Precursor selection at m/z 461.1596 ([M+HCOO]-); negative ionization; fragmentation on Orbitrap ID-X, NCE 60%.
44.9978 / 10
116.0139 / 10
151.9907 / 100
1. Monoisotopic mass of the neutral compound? 416.1615
2. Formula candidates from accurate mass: C21H25ClN4O3 (-0.3 ppm), C11H23ClF2N10O3 (+0.7 ppm), C27H25FOS (+0.9 ppm), C14H31Cl2N6O2P (-2.2 ppm), C17H18F2N10O (-4.6 ppm); 84 CHNOPSFCl formulas within 5 ppm
3. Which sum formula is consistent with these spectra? C21H25ClN4O3
4. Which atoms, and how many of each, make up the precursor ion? C22H26ClN4O5-
5. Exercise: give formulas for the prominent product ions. 151.9907 C7H3ClNO-; 116.0139 C7H2NO-
6. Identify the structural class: Phenol ethers
7. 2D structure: CC1(C)C(NC(=O)c2cnn(CCO)c2)C(C)(C)C1Oc1ccc(C#N)c(Cl)c1
8. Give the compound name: Androgen receptor antagonist 1
